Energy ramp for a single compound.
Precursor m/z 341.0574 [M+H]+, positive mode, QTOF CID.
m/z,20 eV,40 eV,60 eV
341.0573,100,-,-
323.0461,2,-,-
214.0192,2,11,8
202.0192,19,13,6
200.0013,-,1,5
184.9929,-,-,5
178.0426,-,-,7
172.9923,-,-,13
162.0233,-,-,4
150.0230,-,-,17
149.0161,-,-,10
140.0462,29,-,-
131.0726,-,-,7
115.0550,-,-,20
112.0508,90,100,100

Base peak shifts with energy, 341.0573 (C14H15Cl2N4O2+) first, then 112.0508 (C4H6N3O+) at the top of the ramp.
{"formula": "C14H14Cl2N4O2", "smiles": "Cn1cnn(CC(=O)N2CCc3c(Cl)cc(Cl)cc3C2)c1=O"}
